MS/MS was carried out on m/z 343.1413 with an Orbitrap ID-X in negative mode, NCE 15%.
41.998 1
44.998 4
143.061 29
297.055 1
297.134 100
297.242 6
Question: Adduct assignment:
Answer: [M+HCOO]-
Question: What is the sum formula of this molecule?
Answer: C16H18N4O2
Question: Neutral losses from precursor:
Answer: CH2O2 (formic acid from the adduct) to 297.134
Question: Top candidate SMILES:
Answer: O=C(NCC(=O)N1CCCC1)Nc1ccc2cnccc2c1
